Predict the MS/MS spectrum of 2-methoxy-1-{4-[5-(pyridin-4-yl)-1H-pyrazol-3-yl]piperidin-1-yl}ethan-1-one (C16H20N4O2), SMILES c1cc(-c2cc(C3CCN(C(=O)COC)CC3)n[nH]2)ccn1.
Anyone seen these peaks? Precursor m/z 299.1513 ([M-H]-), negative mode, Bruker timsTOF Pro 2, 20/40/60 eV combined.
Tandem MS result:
88.0392(40) [C3H6NO2-],
170.0735(64) [C10H8N3-],
183.0796(77),
196.0873(31) [C12H10N3-],
198.1029(289) [C12H12N3-],
210.1034(129) [C13H12N3-],
227.1303(969) [C13H15N4-],
299.1508(999) [C16H19N4O2-]
CCS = 189.7
